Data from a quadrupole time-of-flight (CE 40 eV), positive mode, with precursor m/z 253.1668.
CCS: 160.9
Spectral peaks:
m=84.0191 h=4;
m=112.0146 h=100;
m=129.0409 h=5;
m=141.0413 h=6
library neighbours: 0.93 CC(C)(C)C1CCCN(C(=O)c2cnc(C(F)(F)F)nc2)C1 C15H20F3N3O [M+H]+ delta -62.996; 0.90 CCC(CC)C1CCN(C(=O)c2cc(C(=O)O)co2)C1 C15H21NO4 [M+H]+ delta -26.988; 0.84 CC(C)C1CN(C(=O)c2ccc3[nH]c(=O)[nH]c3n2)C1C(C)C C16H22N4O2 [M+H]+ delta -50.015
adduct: [M+H]+
candidate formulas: C9H21FN4O3 (-1.0 ppm), C12H20N4O2 (+3.6 ppm), C7H21ClN8 (+7.0 ppm), C11H24O6 (+8.9 ppm), C9H24N4O2S (-9.8 ppm); 7 CHNOPSFCl formulas within 10 ppm
formula: C12H20N4O2
fragments: 141.0413 C4H5N4O2+; 129.0409 C3H5N4O2+; 112.0146 C3H2N3O2+; 84.0191 C2H2N3O+
smiles: CCC(CC)C1CCN(C(=O)c2nc(=O)[nH][nH]2)C1
